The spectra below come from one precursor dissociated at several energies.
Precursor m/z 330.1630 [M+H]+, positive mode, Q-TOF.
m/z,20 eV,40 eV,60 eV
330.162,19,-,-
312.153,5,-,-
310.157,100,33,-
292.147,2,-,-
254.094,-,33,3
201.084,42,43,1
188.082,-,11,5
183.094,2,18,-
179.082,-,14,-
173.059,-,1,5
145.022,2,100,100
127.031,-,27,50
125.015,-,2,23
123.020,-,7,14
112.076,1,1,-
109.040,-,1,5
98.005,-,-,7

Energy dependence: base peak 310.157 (C15H21FN3O3+) at low CE -> 145.022 (C5H3F2N2O+) at high CE.
Fragments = 310.157 C15H21FN3O3+, 254.094 C11H13FN3O3+, 201.084 C9H11F2N2O+, 188.082 C10H10N3O+, 145.022 C5H3F2N2O+
Formula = C15H21F2N3O3
Smiles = CC(C)Cn1cc(C(F)F)c(C(=O)N2CCCC(C(=O)O)C2)n1
